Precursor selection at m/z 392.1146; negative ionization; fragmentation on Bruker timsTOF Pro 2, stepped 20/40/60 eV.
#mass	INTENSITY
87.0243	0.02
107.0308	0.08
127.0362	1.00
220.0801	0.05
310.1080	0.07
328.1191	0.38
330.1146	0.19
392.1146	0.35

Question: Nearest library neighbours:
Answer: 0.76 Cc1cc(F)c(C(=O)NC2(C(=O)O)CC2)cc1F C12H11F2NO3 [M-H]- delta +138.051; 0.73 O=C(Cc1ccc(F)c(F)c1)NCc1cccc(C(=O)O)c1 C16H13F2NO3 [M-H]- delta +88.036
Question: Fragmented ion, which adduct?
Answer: [M-H]-
Question: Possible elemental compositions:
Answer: C20H21F2NO3S (+2.2 ppm), C13H24N5O5PS (-4.3 ppm), C17H23ClF3N3S (-8.8 ppm); 137 CHNOPSFCl formulas within 10 ppm
Question: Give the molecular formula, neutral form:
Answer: C20H21F2NO3S
Question: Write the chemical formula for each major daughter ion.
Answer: 330.1146 C19H18F2NS-, 310.1080 C16H18F2NOS-, 220.0801 C12H14NOS-, 127.0362 C7H5F2-
Question: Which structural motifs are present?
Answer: carboxylic acid; alcohol; tertiary amine; benzene ring; piperidine; pyrrolidine; thiophene
Question: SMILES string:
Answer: O=C(O)c1sccc1CN1C2CCC1CC(O)(Cc1ccc(F)cc1F)C2
